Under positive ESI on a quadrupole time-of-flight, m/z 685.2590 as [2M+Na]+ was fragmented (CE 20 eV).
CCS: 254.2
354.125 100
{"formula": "C17H21N3O2S"}
